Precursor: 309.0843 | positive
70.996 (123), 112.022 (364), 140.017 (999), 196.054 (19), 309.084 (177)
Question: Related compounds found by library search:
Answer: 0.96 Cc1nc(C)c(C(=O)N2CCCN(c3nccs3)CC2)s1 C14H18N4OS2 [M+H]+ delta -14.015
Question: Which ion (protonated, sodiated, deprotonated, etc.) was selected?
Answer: [M+H]+
Question: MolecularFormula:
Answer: C13H16N4OS2
Question: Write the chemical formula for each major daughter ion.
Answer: 140.017 C6H6NOS+; 112.022 C5H6NS+
Question: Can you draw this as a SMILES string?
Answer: Cc1nc(C)c(C(=O)N2CCN(c3nccs3)CC2)s1
Question: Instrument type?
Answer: Bruker timsTOF Pro 2
Question: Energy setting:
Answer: 20/40/60 eV combined
